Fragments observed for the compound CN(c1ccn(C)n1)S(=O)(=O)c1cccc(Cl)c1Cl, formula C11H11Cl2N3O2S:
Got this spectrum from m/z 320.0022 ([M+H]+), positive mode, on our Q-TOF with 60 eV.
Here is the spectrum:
          m/z abundance (%)    annotation
     110.0719           100       C5H8N3+
      81.0455            28       C4H5N2+
      83.0610            26       C4H7N2+
      82.0528            12       C4H6N2+
      96.0560             7       C4H6N3+
      95.0611             7       C5H7N2+
      93.0454             4       C5H5N2+
      80.0503             2
      69.0456             2       C3H5N2+
